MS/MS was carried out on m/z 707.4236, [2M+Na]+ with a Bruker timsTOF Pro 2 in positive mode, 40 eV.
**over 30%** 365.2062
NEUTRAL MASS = 342.2168
FORMULA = C18H26N6O
